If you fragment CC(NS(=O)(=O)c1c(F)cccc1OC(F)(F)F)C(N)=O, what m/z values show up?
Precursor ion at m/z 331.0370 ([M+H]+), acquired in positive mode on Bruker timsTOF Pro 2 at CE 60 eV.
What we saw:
mid-size peaks, 5-30%:
113.0208 81.0138 75.0041
big peaks, >30%:
129.0156 110.0162 101.0200 82.0217
Collision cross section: 167.0
